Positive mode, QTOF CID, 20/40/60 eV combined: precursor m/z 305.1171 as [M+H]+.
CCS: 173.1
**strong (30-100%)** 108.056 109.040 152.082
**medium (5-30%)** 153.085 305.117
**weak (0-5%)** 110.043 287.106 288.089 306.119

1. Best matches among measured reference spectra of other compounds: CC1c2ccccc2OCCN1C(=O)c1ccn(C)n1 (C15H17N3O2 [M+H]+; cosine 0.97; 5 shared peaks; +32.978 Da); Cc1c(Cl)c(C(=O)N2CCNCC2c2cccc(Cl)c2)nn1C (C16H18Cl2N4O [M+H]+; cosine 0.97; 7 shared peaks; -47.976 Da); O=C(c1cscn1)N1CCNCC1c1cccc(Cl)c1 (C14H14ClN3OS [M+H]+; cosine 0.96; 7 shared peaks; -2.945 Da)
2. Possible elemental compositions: C20H16O3 (-0.4 ppm), C15H17ClN4O (+2.4 ppm), C17H17FO4 (-4.2 ppm), C12H21ClN4OS (-8.7 ppm); 52 CHNOPSFCl formulas within 10 ppm
3. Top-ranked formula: C15H17ClN4O
4. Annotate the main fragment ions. 288.089 C15H15ClN3O+, 152.082 C7H10N3O+, 109.040 C5H5N2O+, 108.056 C5H6N3+
5. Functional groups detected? amide; secondary amine; benzene ring; piperazine; pyrazole; aryl chloride
6. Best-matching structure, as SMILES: Cc1cc(C(=O)N2CCNC(c3cccc(Cl)c3)C2)[nH]n1
